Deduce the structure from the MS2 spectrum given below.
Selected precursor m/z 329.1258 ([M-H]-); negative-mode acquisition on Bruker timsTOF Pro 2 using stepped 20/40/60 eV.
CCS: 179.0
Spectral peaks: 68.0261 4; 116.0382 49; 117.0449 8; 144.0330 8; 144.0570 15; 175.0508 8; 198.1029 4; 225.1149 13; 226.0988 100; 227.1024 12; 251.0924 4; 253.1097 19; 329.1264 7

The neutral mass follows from [M-H]- as 329.1258 + 1.0073 = 330.1331 Da.
Considering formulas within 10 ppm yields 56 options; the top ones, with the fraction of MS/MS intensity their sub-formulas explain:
C16H18N4O4 +0.8 ppm, 100%
C11H19ClN8O2 +3.4 ppm, 100%
C10H19N8O3P +3.9 ppm, 100%
C14H23N2O5P -4.2 ppm, 100%
C14H15FN8O -6.7 ppm, 100%
Rather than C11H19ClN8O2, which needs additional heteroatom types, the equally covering C16H18N4O4 is selected (+0.8 ppm, RDBE 10).
Top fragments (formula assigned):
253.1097 C14H13N4O-, loss of C2H4O3
226.0988 C13H12N3O-, loss of C3H5NO3
225.1149 C13H13N4-, loss of C3H4O4
144.0570 C8H6N3-, loss of C8H11NO4
68.0261 C2H2N3-, loss of C14H15NO4
Rough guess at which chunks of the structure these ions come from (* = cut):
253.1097 *CC1(*)CCCN1C(=O)c1ccc(-n2cnnc2)cc1
144.0570 *c1ccc(-n2cnnc2)cc1
68.0261 *n1cnnc1
All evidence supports C16H18N4O4 with the connectivity COCC1(C(=O)O)CCCN1C(=O)c1ccc(-n2cnnc2)cc1.
